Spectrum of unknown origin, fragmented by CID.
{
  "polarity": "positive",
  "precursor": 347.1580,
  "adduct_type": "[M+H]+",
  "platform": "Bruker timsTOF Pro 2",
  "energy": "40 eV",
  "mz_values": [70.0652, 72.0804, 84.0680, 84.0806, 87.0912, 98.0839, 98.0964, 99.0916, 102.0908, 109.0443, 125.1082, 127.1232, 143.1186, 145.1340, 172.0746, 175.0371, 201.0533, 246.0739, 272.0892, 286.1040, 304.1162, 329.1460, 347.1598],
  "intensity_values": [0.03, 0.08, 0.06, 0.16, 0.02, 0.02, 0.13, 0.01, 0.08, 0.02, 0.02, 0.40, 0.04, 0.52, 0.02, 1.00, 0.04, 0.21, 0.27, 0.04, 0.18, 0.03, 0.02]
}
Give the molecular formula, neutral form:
C16H21F3N2O3
Tentative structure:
CC(O)CN1CCN(C(=O)Cc2ccc(OC(F)(F)F)cc2)CC1
